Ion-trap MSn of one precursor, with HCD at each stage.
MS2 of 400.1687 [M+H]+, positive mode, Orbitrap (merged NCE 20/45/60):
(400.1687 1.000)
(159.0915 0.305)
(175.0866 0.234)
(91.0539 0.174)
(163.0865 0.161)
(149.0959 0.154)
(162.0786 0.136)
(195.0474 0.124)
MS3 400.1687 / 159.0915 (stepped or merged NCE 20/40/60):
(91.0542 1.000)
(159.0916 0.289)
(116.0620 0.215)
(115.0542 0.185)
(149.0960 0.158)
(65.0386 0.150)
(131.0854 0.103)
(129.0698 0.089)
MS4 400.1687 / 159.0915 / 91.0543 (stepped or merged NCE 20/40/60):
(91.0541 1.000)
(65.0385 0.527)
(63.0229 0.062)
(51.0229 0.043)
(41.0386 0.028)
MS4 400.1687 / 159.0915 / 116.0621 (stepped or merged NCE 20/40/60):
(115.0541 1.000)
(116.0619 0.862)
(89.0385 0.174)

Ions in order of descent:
C21H26N3O3S+, minus C11H15NO3S gives C10H11N2+, minus C3H4N2 gives C7H7+
C21H26N3O3S+, minus C11H15NO3S gives C10H11N2+, minus CH3N2 gives C9H8+
Formula: C21H25N3O3S. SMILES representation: c1coc(-c2c(C)nn(CCNS(=O)(=O)c3ccc4c(c3)CCCC4)c2C)c1.
